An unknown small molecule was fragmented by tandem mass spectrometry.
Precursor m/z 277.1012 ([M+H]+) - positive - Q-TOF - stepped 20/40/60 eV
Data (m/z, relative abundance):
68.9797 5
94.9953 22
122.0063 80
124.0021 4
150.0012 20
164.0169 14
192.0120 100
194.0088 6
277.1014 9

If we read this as [M+H]+, the neutral should be 277.1012 - 1.0073 = 276.0939 Da.
Formula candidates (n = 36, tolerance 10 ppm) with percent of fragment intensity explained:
C8H15F3N2O5 +2.2 ppm, 54%
C14H16N2O2S +2.4 ppm, 96%
C7H13FN8OS +8.0 ppm, 56%
Record: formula C14H16N2O2S; mass accuracy +2.4 ppm; RDBE 8; chosen by fragment support.
Fragment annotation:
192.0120 C9H6NO2S+, loss of C5H11N
164.0169 C8H6NOS+, loss of C6H11NO
150.0012 C7H4NOS+, loss of C7H13NO
122.0063 C6H4NS+, loss of C8H13NO2
Fragment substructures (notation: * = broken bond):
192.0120 *C(=O)c1nc(-c2cccs2)oc1C
164.0169 *c1nc(-c2cccs2)oc1C
150.0012 *c1nc(-c2cccs2)oc1*
Structure: CCN(C(=O)c1nc(-c2cccs2)oc1C)C1CC1 (C14H16N2O2S).
